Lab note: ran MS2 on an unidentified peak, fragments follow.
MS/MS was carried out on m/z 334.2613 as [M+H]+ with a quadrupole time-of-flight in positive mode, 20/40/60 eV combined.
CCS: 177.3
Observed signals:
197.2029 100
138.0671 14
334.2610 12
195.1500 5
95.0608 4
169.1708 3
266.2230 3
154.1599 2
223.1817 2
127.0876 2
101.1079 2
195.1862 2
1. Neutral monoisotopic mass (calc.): 333.2529
2. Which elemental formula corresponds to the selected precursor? C18H32N5O+
3. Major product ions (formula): 197.2029 C12H25N2+, 195.1500 C11H19N2O+, 138.0671 C6H8N3O+, 95.0608 C5H7N2+
4. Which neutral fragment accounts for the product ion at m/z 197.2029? C6H7N3O
5. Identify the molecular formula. C18H31N5O
6. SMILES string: O=C(NCCn1cccn1)N1CCCN(CC2CCCCC2)CC1
7. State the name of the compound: 4-(cyclohexylmethyl)-N-[2-(1H-pyrazol-1-yl)ethyl]-1,4-diazepane-1-carboxamide
